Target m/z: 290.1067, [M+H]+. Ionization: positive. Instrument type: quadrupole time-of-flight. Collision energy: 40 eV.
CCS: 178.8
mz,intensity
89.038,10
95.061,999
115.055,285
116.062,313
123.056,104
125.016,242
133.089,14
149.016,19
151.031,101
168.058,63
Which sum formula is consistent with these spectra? C15H16ClN3O
Which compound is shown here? N-[(1R,2S)-2-(3-chlorophenyl)cyclopropyl]-2-(1-methyl-1H-pyrazol-4-yl)acetamide
Write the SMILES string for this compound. Cn1cc(CC(=O)NC2CC2c2cccc(Cl)c2)cn1
